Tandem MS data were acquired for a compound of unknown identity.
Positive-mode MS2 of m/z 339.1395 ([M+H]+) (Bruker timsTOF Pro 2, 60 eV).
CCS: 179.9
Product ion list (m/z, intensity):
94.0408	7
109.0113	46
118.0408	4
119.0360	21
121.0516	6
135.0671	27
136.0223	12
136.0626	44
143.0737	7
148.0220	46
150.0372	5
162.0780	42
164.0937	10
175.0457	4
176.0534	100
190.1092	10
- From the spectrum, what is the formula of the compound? C17H18N6S
- In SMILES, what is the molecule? CCn1cnc2c(NC(C)Cc3nc4ccccc4s3)ncnc21
